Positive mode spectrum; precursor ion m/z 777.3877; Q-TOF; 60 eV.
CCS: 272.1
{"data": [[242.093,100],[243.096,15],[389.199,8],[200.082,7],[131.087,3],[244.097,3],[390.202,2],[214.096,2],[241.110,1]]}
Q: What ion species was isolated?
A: [2M+H]+
Q: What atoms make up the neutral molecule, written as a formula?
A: C23H24N4O2
Q: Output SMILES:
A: Cc1nc(-c2cccnc2)[nH]c(=O)c1CCC(=O)NC1(C)Cc2ccccc2C1
